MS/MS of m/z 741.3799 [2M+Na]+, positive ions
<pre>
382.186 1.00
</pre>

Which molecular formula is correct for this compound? C18H25N5O3. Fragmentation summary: 382.186 C18H25N5NaO3+. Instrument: Bruker timsTOF Pro 2. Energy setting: 20/40/60 eV combined. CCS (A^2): 269.5.
